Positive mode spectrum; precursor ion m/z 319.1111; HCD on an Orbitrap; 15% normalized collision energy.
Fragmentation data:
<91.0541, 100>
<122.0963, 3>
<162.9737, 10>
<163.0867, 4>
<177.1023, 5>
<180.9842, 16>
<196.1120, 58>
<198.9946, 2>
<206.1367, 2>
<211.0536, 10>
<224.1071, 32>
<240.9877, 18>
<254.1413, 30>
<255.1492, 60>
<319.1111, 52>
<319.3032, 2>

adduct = [M+H]+
formula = C16H18N2O3S
smiles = CNC(=O)Cc1ccc(NS(=O)(=O)Cc2ccccc2)cc1
